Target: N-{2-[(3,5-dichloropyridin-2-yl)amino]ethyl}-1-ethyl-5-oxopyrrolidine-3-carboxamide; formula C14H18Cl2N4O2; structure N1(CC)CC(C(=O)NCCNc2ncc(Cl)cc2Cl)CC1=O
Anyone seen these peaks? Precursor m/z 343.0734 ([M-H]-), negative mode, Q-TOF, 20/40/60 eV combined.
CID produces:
strong (>30%): 124.9913 [C5H2ClN2-] 160.9680 [C5H3Cl2N2-] 204.0101 [C7H8Cl2N3-] 343.0735 [C14H17Cl2N4O2-]
medium (5-30%): 98.0248 [C4H4NO2-] 134.0720 [C7H8N3-] 155.0819 [C7H11N2O2-]
weak (<5%): 286.0163 [C11H10Cl2N3O2-]
